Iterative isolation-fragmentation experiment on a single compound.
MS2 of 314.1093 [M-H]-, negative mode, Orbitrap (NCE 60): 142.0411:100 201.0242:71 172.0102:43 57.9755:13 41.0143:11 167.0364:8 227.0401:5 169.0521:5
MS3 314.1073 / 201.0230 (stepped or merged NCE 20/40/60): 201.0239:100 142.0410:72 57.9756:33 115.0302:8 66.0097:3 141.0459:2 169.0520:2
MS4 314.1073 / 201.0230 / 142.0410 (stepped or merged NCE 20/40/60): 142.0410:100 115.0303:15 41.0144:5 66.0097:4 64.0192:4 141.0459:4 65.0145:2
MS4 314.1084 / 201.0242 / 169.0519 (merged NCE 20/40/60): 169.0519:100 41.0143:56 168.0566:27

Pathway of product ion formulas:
C15H16N5OS-, minus C6H11NO gives C9H5N4S-, minus CHNS gives C8H4N3-
C15H16N5OS-, minus C6H11NO gives C9H5N4S-, minus S gives C9H5N4-
FORMULA	C15H17N5OS
SMILES	c1ccc2c(c1)[nH]c1nc(SCCN3CCOCC3)nnc12
